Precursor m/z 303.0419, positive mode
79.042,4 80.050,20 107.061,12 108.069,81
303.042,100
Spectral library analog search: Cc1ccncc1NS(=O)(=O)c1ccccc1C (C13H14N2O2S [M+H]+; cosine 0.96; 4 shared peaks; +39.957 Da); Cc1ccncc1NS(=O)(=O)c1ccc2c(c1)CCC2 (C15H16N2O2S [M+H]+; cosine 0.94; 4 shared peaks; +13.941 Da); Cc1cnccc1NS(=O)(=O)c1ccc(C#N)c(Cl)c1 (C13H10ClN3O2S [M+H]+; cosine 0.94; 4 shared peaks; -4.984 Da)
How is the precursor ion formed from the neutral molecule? [M+H]+
Candidate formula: C12H9F3N2O2S
Identify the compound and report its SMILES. Cc1ccncc1NS(=O)(=O)c1cc(F)c(F)c(F)c1
Instrument: Bruker timsTOF Pro 2
Energy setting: stepped 20/40/60 eV
Collision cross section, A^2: 162.8
